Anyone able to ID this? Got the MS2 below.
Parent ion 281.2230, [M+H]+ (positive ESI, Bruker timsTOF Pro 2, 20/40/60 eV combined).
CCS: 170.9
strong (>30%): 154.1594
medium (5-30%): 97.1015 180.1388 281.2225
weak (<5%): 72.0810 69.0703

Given [M+H]+, one obtains M = 281.2230 - 1.0073 = 280.2157 Da.
Formula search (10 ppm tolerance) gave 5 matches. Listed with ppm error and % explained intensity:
C9H28N8S -0.1 ppm, 19%
C16H28N2O2 +2.3 ppm, 100%
C9H25FN8O +7.8 ppm, 28%
Assigning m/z 154.1594 as C10H20N+ works for C16H28N2O2; the same peak has no subformula in C9H25FN8O.
Result: C16H28N2O2 explains the most MS/MS signal at +2.3 ppm, RDBE 4.
Working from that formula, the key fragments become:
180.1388 C11H18NO+, loss of C5H11NO
154.1594 C10H20N+, loss of C6H9NO2
97.1015 C7H13+, loss of C9H16N2O2
Which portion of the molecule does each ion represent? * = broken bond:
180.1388 *C(=O)N(CC1CCCCC1)C1CC1
154.1594 *N(CC1CCCCC1)C1CC1
97.1015 *CC1CCCCC1
With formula C16H28N2O2, the structure that explains the spectrum is O=C(NC1CCOCC1)N(CC1CCCCC1)C1CC1.
